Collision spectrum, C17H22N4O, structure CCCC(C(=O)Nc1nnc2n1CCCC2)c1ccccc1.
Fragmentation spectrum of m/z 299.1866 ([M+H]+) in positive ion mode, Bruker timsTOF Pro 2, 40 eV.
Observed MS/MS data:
91.0548 , 58 (C7H7+) | 97.0514 , 8 (C3H5N4+) | 139.0983 , 100 (C6H11N4+)
